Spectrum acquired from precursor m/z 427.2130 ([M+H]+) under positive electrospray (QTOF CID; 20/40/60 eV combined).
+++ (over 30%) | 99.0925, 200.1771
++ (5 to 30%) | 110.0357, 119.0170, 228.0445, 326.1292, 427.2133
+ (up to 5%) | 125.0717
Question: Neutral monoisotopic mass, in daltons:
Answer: 426.2049
Question: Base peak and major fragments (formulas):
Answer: 326.1292 C13H20N5O3S+; 200.1771 C10H22N3O+; 119.0170 C4H7O2S+; 110.0357 C4H4N3O+; 99.0925 C5H11N2+
Question: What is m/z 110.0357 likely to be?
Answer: C4H4N3O+
Question: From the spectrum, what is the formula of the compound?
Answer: C18H30N6O4S
Question: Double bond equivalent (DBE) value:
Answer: 7
Question: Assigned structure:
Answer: CCN(CC)C(=O)CN1CCN(C(=O)Nc2ccnn2C2CCS(=O)(=O)C2)CC1
